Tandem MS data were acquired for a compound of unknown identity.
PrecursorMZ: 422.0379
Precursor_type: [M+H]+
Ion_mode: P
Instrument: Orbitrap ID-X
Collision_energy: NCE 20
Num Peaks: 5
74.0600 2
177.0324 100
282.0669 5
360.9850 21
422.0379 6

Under [M+H]+, neutral M equals 422.0379 - 1.0073 = 421.0306 Da.
Elemental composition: C17H16BrF4NO2, +1.4 ppm, RDBE 8.
Formulas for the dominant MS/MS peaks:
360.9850 C15H10BrF4O+, loss of C2H7NO
282.0669 C15H10F4O+, loss of C2H7BrNO
177.0324 C8H5F4+, loss of C9H12BrNO2
Matched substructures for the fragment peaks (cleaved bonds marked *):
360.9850 *Cc1cc(Br)ccc1OCc1ccc(F)c(C(F)(F)F)c1
282.0669 *Cc1cc(*)ccc1OCc1ccc(F)c(C(F)(F)F)c1
177.0324 *Cc1ccc(F)c(C(F)(F)F)c1
Best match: USP25/28 inhibitor AZ1 (C17H16BrF4NO2), SMILES c1(Br)ccc(OCc2ccc(F)c(C(F)(F)F)c2)c(CNCCO)c1
